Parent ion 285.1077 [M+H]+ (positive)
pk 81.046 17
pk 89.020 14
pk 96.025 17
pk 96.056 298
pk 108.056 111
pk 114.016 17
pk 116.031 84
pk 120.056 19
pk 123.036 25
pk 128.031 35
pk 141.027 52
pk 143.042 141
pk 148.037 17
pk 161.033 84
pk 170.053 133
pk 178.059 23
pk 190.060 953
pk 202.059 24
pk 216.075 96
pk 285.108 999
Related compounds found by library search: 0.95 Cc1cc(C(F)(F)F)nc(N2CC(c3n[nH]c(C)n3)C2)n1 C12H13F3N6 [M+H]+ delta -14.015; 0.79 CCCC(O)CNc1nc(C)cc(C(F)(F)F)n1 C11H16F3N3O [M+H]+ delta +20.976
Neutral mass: 284.0997
What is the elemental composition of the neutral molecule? C11H11F3N6
Total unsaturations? 8
Notes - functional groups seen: pyrimidine, trifluoromethyl
Structure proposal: Cc1cc(C(F)(F)F)nc(N2CC(c3nc[nH]n3)C2)n1
Instrument: Bruker timsTOF Pro 2
Which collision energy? stepped 20/40/60 eV
CCS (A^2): 162.1
